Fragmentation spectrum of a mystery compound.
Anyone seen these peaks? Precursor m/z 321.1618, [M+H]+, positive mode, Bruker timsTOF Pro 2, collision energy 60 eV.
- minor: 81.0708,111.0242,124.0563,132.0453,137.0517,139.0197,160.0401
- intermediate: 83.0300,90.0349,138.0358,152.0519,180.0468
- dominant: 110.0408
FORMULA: C17H21FN2O3
SMILES: CC(=O)Nc1cc(C(=O)N2CCOC3CCCCC32)ccc1F
